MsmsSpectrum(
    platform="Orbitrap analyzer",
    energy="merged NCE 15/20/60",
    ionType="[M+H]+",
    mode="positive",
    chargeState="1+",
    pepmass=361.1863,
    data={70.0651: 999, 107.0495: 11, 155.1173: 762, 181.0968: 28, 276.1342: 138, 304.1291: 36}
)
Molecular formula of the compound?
C18H24N4O4
Output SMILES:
NC(=O)COc1cccc(CNC(=O)N2CCCC2C(=O)NC2CC2)c1
